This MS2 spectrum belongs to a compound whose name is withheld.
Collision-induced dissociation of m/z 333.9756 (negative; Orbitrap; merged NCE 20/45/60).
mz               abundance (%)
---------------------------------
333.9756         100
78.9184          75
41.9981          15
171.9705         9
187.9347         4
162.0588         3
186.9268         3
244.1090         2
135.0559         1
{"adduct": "[M-H]-", "neutral_mass": "334.9827", "precursor_ion": "C11H13BrNO4S-", "fragments": "187.9347 C5H3BrNO2-, 171.9705 C5H2NO4S-, 78.9184 Br-, 41.9981 CNO-", "diagnostic_ions": "78.9184 = bromide; 41.9981 = cyanate", "formula": "C11H14BrNO4S", "rdbe": "5", "groups": "amide, sulfonamide, furan, aryl bromide", "smiles": "C1CCCCC1S(=O)(=O)NC(=O)c1coc(Br)c1"}
